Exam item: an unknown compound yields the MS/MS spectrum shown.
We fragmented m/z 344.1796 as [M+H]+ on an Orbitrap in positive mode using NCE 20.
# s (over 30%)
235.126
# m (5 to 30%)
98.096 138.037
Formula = C19H25N3OS
Smiles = Cc1cccnc1OCC1CCN(Cc2nc3c(s2)CCC3)CC1
